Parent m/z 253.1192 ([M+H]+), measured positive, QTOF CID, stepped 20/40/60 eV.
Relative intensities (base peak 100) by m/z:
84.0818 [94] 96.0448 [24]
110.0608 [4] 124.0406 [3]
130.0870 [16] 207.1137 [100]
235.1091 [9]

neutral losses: H2O (water) to 235.1091; CH2O2 (formic acid (or H2O + CO)) to 207.1137
formula: C12H16N2O4
smiles: Cc1cc(CC(=O)N2CCCCC2C(=O)O)no1
